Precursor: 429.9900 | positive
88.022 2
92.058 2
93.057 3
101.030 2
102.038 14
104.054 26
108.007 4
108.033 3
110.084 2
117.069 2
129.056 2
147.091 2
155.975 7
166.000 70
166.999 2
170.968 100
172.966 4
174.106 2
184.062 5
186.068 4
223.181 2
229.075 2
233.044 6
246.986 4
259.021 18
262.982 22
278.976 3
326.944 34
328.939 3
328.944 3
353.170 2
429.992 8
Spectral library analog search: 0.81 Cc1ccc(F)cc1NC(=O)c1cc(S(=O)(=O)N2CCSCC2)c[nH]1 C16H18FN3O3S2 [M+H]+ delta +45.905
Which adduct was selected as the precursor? [M+H]+
Determine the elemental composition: C15H16BrN3O3S2
Candidate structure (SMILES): O=C(Nc1ccc(Br)cc1)c1cc(S(=O)(=O)N2CCSCC2)c[nH]1
Annotated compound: N-(4-bromophenyl)-4-(thiomorpholine-4-sulfonyl)-1H-pyrrole-2-carboxamide
Instrument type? Bruker timsTOF Pro 2
CE: stepped 20/40/60 eV
CCS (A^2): 203.1
